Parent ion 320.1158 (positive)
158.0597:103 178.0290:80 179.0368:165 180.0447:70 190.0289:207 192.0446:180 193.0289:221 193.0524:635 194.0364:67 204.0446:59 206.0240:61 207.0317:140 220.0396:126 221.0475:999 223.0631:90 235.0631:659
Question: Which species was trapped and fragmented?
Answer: [M+H]+
Question: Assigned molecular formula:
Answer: C16H18ClN3O2
Question: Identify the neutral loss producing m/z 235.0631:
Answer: C4H7NO
Question: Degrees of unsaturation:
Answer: 9
Question: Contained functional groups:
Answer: amide; methoxy; benzene ring; pyridine; aryl chloride
Question: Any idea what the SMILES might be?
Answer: COc1ccc2ncc(Cl)c(N(C)CC(=O)NC3CC3)c2c1
Question: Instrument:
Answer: Orbitrap ID-X
Question: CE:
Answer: 60% (normalized)
